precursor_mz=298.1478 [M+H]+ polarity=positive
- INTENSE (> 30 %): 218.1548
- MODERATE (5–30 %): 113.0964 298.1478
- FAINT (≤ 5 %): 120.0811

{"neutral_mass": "297.1399", "formula": "C15H23NO3S", "rdbe": "5", "smiles": "CS(=O)(=O)Cc1ccccc1NCCC1CCOCC1", "name": "2-(methanesulfonylmethyl)-N-[2-(oxan-4-yl)ethyl]aniline", "instrument": "Bruker timsTOF Pro 2", "collision_energy": "20 eV", "ccs": "167.7"}
